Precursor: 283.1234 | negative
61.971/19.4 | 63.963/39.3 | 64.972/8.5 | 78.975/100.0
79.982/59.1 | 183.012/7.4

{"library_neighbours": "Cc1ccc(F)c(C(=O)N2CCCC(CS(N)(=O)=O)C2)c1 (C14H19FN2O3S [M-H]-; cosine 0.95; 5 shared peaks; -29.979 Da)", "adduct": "[M-H]-", "formula": "C12H20N4O2S", "precursor_ion": "C12H19N4O2S-", "smiles": "Cc1cc(N2CCC(CS(N)(=O)=O)CC2)nc(C)n1", "name": "[1-(2,6-dimethylpyrimidin-4-yl)piperidin-4-yl]methanesulfonamide", "instrument": "Bruker timsTOF Pro 2", "collision_energy": "60 eV", "ccs": "177.4"}
